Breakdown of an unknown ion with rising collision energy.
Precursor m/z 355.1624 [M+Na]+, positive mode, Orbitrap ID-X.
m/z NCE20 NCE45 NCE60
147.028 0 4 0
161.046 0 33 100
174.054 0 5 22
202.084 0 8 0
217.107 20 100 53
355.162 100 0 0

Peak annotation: 217.107 C11H16NNaO2+. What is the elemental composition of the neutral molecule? C18H24N2O4. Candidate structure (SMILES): Cc1c(OCC(=O)NCc2ccco2)c(=O)ccn1CCC(C)C.
